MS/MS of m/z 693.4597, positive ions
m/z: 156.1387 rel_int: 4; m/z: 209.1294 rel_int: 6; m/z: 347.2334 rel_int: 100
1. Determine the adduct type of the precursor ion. [2M+H]+
2. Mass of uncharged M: 346.2256
3. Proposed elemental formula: C20H30N2O3
4. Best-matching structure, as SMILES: COc1cccc(CC(C)NC(=O)NC2CCOC3(CCCC3)C2)c1
5. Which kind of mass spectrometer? Bruker timsTOF Pro 2
6. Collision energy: 20 eV
7. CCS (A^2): 269.2
